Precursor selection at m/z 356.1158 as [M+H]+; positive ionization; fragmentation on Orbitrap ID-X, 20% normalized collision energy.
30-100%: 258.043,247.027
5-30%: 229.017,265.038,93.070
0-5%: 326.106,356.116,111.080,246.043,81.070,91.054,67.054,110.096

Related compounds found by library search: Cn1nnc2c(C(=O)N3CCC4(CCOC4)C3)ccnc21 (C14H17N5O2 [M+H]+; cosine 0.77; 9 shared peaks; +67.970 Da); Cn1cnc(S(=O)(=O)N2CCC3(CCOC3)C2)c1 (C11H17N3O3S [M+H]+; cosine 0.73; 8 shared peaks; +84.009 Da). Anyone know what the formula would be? C16H21NO6S. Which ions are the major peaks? 258.043 C10H12NO5S+, 229.017 C9H9O5S+, 93.070 C7H9+. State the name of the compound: 2-(4-methoxy-3-{1-oxa-7-azaspiro[3.5]nonane-7-sulfonyl}phenyl)acetic acid. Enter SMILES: O=S(=O)(c1cc(CC(=O)O)ccc1OC)N1CCC2(CCO2)CC1.
